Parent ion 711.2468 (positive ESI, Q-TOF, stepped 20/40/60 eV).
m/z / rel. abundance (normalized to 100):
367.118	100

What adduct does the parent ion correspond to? [2M+Na]+. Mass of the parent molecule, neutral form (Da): 344.1285. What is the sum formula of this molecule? C17H17FN4O3.
